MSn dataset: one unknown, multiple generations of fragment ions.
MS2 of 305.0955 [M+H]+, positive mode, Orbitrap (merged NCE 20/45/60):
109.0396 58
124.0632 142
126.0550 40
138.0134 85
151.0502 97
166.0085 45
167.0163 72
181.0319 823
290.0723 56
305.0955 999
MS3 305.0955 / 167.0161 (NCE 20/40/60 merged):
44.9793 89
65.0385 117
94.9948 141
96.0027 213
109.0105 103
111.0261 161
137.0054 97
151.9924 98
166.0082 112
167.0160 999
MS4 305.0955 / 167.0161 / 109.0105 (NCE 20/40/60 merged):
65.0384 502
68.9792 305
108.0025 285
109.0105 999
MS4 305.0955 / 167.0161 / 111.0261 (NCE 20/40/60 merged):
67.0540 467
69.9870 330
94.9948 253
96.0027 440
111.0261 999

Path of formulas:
C15H17N2O3S+, minus C7H10N2O gives C8H7O2S+, minus C2H2O2 gives C6H5S+
C15H17N2O3S+, minus C7H10N2O gives C8H7O2S+, minus C2O2 gives C6H7S+
formula	C15H16N2O3S
smiles	COc1ccc(NC(=O)c2ccc(SC)cc2OC)cn1
